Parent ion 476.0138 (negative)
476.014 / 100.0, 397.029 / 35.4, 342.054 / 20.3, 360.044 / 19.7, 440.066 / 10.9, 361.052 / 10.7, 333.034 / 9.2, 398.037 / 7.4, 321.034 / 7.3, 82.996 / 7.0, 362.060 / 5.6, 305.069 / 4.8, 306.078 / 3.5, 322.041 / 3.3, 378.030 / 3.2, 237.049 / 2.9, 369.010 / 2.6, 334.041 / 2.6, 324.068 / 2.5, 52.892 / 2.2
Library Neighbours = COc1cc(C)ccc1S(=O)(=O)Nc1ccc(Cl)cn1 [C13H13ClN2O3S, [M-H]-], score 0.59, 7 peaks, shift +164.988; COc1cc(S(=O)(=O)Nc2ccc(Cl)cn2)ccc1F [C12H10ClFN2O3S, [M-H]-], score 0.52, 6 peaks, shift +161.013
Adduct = [M-H]-
Formula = C20H14Cl2FN5O2S
Precursor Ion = C20H13Cl2FN5O2S-
Groups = aniline nitrogen; sulfonamide; benzene ring; pyridine; pyrimidine; aryl fluoride; aryl chloride
Smiles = N(c1cc(-c2ccc3ncnc(Nc4ccc(F)c(Cl)c4)c3c2)cnc1Cl)S(C)(=O)=O
Instrument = Orbitrap ID-X
Collision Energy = stepped or merged NCE 20/45/60
